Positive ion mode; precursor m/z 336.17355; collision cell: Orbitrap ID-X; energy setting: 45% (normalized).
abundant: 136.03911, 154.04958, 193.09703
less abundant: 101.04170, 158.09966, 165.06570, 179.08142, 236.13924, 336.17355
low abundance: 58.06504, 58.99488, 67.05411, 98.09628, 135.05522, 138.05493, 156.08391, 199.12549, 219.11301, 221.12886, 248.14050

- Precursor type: [M+H]+
- Best-fit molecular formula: C17H25N3O2S
- Structure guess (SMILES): Cn1cccc(C(=O)N2CCCN(C3CCSCC3)CC2)c1=O
